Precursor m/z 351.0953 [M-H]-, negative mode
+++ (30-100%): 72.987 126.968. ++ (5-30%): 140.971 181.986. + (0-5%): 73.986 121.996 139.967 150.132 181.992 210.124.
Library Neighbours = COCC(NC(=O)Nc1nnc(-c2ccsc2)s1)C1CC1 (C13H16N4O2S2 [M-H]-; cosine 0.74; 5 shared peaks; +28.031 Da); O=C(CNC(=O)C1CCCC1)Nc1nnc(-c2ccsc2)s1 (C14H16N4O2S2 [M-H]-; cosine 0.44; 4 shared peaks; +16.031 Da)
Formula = C15H20N4O2S2
Fragments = 181.986 C6H4N3S2-
Groups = urea, thiophene
Smiles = CCOC1CC(CCNC(=O)Nc2nnc(-c3ccsc3)s2)C1
Instrument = Bruker timsTOF Pro 2
Collision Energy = 60 eV
Ccs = 203.5
